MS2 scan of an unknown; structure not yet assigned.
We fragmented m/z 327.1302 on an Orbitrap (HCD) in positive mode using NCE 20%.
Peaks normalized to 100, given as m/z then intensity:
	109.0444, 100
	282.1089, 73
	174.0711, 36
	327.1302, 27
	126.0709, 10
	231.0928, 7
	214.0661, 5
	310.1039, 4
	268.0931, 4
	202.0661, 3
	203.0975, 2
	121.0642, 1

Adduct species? [M+H]+. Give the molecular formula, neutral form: C19H16F2N2O. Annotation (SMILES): Fc1ccc(-n2cccc2CC(=O)NCc2ccc(F)cc2)cc1. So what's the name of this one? 2-[1-(4-FLUOROPHENYL)-1H-PYRROL-2-YL]-N-[(4-FLUOROPHENYL)METHYL]ACETAMIDE.
